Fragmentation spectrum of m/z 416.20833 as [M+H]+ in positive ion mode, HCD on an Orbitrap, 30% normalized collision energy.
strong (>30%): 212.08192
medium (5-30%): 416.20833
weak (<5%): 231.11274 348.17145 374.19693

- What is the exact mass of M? 415.2008
- Which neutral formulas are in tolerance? C24H25N5O2 (+0.6 ppm), C24H33NOS2 (+1.7 ppm), C18H35F2NO3S2 (-3.8 ppm); 46 CHNOPSFCl formulas within 5 ppm
- Elemental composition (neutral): C24H25N5O2
- Exercise: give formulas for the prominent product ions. 212.08192 C12H10N3O+
- Double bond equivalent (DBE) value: 15
- Any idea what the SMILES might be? CC(=O)N1CC(C)(C)c2ccc(NC(=O)c3cccnc3NCc3ccncc3)cc21
